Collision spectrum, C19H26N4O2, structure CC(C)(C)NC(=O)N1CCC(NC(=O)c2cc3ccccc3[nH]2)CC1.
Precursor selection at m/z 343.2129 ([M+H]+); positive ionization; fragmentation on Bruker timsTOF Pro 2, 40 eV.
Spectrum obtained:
84.0821 : 13 / 89.0393 : 2 / 101.1082 : 4 / 116.0502 : 6 / 118.0655 : 3 / 127.0875 : 4 / 130.0656 : 3 / 144.0449 : 100 / 153.0668 : 5 / 244.1450 : 4 / 270.1238 : 4
